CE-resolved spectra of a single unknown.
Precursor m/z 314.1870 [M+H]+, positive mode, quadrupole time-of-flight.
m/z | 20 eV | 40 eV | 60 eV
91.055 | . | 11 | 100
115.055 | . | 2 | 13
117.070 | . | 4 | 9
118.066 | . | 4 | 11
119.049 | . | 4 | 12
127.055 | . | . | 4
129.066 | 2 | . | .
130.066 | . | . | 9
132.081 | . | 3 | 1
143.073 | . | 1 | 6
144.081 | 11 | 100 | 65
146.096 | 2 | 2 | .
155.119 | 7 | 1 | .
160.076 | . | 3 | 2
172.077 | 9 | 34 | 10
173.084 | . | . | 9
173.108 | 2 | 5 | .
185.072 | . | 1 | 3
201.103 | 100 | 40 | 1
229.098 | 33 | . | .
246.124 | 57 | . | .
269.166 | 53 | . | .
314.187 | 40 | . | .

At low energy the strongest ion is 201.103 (C12H13N2O+), but at high energy 91.055 (C7H7+) outgrows it.
Q: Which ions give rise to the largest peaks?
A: 269.166 C17H21N2O+; 246.124 C13H16N3O2+; 229.098 C13H13N2O2+; 201.103 C12H13N2O+; 172.077 C11H10NO+; 144.081 C10H10N+; 119.049 C8H7O+; 118.066 C8H8N+
Q: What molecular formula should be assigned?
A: C18H23N3O2
Q: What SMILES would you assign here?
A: Cc1ccc(-c2cc(CN(CC(N)=O)C3CCCC3)on2)cc1
Q: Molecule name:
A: 2-[cyclopentyl({[3-(4-methylphenyl)-1,2-oxazol-5-yl]methyl})amino]acetamide
